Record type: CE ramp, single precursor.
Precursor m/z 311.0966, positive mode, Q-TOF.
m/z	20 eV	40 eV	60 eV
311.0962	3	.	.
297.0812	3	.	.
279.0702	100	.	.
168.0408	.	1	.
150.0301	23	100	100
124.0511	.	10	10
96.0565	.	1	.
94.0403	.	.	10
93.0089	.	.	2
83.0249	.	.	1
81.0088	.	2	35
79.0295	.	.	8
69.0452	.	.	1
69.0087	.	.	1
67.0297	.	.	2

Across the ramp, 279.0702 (C9H10F3N4O3+) is the base peak at the low end and 150.0301 (C6H4N3O2+) at the high end.
ADDUCT	[M+H]+
FRAGMENTS	279.0702 C9H10F3N4O3+; 150.0301 C6H4N3O2+; 81.0088 C3HN2O+
FORMULA	C10H13F3N4O4
SMILES	COC(=O)c1cc(NC(=O)NCC(O)C(F)(F)F)n(C)n1
